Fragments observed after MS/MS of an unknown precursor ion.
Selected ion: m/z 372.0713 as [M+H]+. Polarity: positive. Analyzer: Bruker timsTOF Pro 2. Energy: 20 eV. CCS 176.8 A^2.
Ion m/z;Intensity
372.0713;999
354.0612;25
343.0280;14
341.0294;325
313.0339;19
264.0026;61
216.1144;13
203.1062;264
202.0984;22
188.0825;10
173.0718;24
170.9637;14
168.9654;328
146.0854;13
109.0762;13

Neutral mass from [M+H]+: 372.0713 - 1.0073 = 371.0640 Da.
The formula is C18H18BrN3O (+1.9 ppm, RDBE 11).
Interpreting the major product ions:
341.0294 C17H14BrN2O+, loss of methylamine (CH5N)
203.1062 C11H13N3O+, loss of C7H6Br
168.9654 C7H6Br+, loss of C11H13N3O
Interpreted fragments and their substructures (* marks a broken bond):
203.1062 *N(C)Cc1cc(=O)n2cc(C)ccc2n1
168.9654 *Cc1ccc(Br)cc1
Output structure Cc1ccc2nc(CN(C)Cc3ccc(Br)cc3)cc(=O)n2c1, formula C18H18BrN3O.
